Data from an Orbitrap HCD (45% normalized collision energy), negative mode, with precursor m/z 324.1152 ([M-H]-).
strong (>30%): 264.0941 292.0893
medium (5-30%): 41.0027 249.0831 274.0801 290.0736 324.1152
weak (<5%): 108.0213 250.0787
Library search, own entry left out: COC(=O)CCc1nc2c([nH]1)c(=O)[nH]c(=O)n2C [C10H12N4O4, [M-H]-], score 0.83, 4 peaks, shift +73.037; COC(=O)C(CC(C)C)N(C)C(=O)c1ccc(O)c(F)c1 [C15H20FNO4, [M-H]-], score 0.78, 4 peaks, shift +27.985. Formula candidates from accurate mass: C18H16FN3O2 (-0.5 ppm), C8H14F3N9O2 (+0.7 ppm), C11H13F2N9O (+4.2 ppm), C13H19N5O3S (+5.0 ppm); 25 CHNOPSFCl formulas within 5 ppm. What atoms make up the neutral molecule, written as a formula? C18H16FN3O2. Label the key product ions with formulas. 292.0893 C17H11FN3O-; 290.0736 C17H9FN3O-; 264.0941 C16H11FN3-; 250.0787 C15H9FN3-; 249.0831 C16H10FN2-; 41.0027 C2HO-. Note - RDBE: 12. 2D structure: C(=O)(OC)c1cnc2nc(C)ccc2c1Nc1cc(F)ccc1C.
